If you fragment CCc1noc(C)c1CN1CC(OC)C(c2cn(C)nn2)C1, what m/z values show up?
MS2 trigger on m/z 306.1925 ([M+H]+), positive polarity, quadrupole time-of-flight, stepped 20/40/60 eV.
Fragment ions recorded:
m/e;Int.;Ion
183.124;100;C8H15N4O+
96.045;46;C5H6NO+
306.193;24;C15H24N5O2+
124.076;15;C7H10NO+
108.069;12;C6H8N2+
94.066;7;C6H8N+
181.109;6;C8H13N4O+
Collision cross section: 173.2
